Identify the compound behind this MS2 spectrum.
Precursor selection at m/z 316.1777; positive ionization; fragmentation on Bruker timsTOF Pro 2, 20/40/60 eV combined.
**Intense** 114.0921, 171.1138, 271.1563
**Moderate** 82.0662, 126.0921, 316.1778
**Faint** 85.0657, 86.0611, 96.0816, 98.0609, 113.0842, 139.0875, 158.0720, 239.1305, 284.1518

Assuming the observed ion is [M+H]+, M is 316.1777 - 1.0073 = 315.1704 Da.
Exam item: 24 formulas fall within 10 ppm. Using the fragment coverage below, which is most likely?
C13H22FN5O3 -0.8 ppm, 99%
C14H26N3O3P -2.4 ppm, 99%
C16H21N5O2 +2.9 ppm, 100%
C15H26ClN3O2 -3.0 ppm, 99%
C11H21F4N5O +7.0 ppm, 97%
On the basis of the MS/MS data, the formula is C16H21N5O2 (+2.9 ppm; 9 rings and double bonds).
Main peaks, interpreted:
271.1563 C15H19N4O+, loss of formamide (or NH3 + CO) (CH3NO)
171.1138 C8H15N2O2+, loss of C8H7N3
139.0875 C7H11N2O+, loss of C9H11N3O
126.0921 C7H12NO+, loss of C9H10N4O
114.0921 C6H12NO+, loss of C10H10N4O
82.0662 C5H8N+, loss of C11H14N4O2
Structure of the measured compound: 2-(methoxymethyl)-1-[(1-phenyl-1H-1,2,4-triazol-5-yl)methyl]pyrrolidine-2-carboxamide, C16H21N5O2, COCC1(C(N)=O)CCCN1Cc1ncnn1-c1ccccc1.
